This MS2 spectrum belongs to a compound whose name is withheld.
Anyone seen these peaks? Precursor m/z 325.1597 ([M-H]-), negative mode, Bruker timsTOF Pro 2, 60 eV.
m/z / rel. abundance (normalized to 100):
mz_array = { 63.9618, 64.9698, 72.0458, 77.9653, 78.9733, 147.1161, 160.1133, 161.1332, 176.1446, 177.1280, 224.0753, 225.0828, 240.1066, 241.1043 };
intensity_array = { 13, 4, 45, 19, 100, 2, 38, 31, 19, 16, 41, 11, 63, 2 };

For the [M-H]- case the neutral comes to 325.1597 + 1.0073 = 326.1670 Da.
My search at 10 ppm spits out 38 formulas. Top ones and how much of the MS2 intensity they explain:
C16H26N2O3S +1.7 ppm, 100%
C10H27N6O2PS +4.9 ppm, 75%
C9H23FN8O2S +6.5 ppm, 100%
Tied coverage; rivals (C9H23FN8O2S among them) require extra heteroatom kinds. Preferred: C16H26N2O3S, +1.7 ppm, RDBE 5.
Main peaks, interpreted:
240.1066 C12H18NO2S-, loss of C4H7NO
224.0753 C11H14NO2S-, loss of C5H11NO
161.1332 C12H17-, loss of C4H8N2O3S
78.9733 HNO2S-, loss of C16H24NO
77.9653 NO2S-, loss of C16H25NO
72.0458 C3H6NO-, loss of C13H19NO2S
63.9618 O2S-, loss of C16H25N2O
Confirmed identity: 3-(4-tert-butyl-2,6-dimethylbenzenesulfonamido)-N-methylpropanamide, C16H26N2O3S, CNC(=O)CCNS(=O)(=O)c1c(C)cc(C(C)(C)C)cc1C
